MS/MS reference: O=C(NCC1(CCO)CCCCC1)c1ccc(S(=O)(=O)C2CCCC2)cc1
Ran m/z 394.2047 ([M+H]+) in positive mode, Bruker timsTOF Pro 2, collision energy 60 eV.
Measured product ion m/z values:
+++ [> 30 %]	121.0293 168.9964
++ [5–30 %]	81.0705 93.0341 104.0264 237.0588
+ [≤ 5 %]	79.0549 186.0228
CCS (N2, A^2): 206.1
